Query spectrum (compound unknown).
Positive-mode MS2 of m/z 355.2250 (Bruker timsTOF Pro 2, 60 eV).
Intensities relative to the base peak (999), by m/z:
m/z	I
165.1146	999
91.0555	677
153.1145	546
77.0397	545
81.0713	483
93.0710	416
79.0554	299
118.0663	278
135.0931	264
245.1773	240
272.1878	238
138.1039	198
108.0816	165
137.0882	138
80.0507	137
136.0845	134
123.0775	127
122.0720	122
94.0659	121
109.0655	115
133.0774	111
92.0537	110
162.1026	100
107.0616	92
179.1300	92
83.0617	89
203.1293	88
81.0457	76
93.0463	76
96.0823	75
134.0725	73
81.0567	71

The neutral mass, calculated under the [M+H]+ assumption, is 355.2250 - 1.0073 = 354.2177 Da.
Mass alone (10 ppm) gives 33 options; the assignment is C19H26N6O, error +2.6 ppm, RDBE 10.
My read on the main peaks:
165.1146 C8H13N4+, loss of C11H14N2O
153.1145 C7H13N4+, loss of C12H14N2O
93.0710 C7H9+, loss of C12H18N6O
91.0555 C7H7+, loss of C12H20N6O
81.0713 C6H9+, loss of C13H18N6O
Bond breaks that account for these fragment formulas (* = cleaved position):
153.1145 *N(*)c1nnc(CC)c(CC)n1
Formula C19H26N6O - structure CCc1nnc(N2CC3CCCC3(c3nnc(C4CC4)o3)C2)nc1CC.
